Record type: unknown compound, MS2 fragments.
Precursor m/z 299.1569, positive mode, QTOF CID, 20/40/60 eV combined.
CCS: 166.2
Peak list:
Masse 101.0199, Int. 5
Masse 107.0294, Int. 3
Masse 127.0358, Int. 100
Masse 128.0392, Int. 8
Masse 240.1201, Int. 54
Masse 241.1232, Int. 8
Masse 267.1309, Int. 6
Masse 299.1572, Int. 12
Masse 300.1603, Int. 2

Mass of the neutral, [M+H]+ basis: 299.1569 - 1.0073 = 298.1496 Da
We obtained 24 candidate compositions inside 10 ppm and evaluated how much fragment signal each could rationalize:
C10H26N4O2S2 -0.3 ppm, 85%
C15H20F2N2O2 +1.1 ppm, 94%
C9H22N4O7 +2.6 ppm, 32%
C10H21ClF2N6 +4.0 ppm, 33%
C10H26N4O2S2 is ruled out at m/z 107.0294, a fragment that C15H20F2N2O2 explains as C7H4F+.
On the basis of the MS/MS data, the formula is C15H20F2N2O2 (+1.1 ppm; 6 rings and double bonds).
Can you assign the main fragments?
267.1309 C14H17F2N2O+, loss of methanol (CH4O)
240.1201 C13H16F2NO+, loss of C2H5NO
127.0358 C7H5F2+, loss of C8H16N2O2
107.0294 C7H4F+, loss of C8H17FN2O2
Substructures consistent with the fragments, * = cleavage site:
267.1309 *CC1(C(=O)NC)CCCN1Cc1ccc(F)c(F)c1
240.1201 *C1(COC)CCCN1Cc1ccc(F)c(F)c1
127.0358 *Cc1ccc(F)c(F)c1
The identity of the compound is CNC(=O)C1(COC)CCCN1Cc1ccc(F)c(F)c1, formula C15H20F2N2O2.
